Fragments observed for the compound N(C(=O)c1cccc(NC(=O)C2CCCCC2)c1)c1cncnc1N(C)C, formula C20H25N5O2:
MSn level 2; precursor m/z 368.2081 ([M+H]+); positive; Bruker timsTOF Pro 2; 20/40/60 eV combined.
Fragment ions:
83.087 114 C6H11+; 92.050 40 C6H6N+; 111.081 31 C7H11O+; 120.045 37 C7H6NO+; 202.124 38 C13H16NO+; 230.119 763 C14H16NO2+; 368.210 1000 C20H26N5O2+
Ion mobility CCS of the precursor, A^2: 199.0
